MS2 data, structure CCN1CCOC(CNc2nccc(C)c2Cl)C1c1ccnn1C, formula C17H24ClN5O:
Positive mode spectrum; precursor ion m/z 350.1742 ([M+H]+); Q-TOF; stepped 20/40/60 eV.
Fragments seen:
m/e;Relative intensity
72.082;6
125.071;76
126.011;17
126.092;18
155.038;100
196.145;68
208.145;8
350.175;62
Ion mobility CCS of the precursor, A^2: 180.6
